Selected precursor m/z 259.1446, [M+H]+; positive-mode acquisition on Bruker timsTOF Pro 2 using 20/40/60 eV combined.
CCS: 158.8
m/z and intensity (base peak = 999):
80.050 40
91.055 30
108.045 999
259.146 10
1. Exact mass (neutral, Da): 258.1368
2. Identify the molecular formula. C15H18N2O2
3. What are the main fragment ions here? 108.045 C6H6NO+; 91.055 C7H7+; 80.050 C5H6N+
4. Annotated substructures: amide, alcohol, benzene ring
5. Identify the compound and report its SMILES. Cc1[nH]ccc1C(=O)NC(CO)Cc1ccccc1
